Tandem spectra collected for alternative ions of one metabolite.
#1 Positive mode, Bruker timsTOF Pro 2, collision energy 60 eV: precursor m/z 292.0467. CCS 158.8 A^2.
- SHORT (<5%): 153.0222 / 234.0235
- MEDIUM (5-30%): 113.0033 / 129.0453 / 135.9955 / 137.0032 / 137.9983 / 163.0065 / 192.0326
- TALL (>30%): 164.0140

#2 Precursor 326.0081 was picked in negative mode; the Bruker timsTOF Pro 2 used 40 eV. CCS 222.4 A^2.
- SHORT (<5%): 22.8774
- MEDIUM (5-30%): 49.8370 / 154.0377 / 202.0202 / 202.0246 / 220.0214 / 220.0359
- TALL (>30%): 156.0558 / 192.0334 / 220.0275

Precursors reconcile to 291.0394 from 292.0467 as [M+H]+, 291.0387 from 326.0081 as [M+Cl]-.
1. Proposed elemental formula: C11H9ClF3N3O
2. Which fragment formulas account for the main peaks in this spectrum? from the [M+Cl]- precursor, 220.0275 C10H7ClN3O-, 192.0334 C9H7ClN3-, 156.0558 C9H6N3-
3. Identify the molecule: (2R)-3-[(6-chloro-1,8-naphthyridin-2-yl)amino]-1,1,1-trifluoropropan-2-ol
4. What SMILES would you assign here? OC(CNc1ccc2cc(Cl)cnc2n1)C(F)(F)F
